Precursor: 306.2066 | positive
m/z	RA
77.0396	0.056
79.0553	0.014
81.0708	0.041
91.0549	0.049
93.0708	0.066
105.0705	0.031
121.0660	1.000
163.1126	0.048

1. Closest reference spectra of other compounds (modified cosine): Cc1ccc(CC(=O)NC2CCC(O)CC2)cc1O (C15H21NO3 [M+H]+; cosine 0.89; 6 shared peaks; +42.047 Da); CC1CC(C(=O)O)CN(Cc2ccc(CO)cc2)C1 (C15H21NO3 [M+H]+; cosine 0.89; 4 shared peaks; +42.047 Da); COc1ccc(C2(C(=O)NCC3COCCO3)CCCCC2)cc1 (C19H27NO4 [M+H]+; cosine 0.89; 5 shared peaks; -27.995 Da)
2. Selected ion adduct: [M+H]+
3. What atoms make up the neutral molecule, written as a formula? C18H27NO3
4. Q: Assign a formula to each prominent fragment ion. 163.1126 C11H15O+, 121.0660 C8H9O+, 105.0705 C8H9+, 93.0708 C7H9+, 91.0549 C7H7+, 81.0708 C6H9+, 77.0396 C6H5+
5. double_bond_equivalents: 6
6. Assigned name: 4-hydroxy-N-{[4-methyl-2-(propan-2-yloxy)phenyl]methyl}cyclohexane-1-carboxamide
7. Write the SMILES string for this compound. Cc1ccc(CNC(=O)C2CCC(O)CC2)c(OC(C)C)c1
8. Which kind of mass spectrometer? Bruker timsTOF Pro 2
9. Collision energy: 40 eV
10. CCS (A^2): 269.0
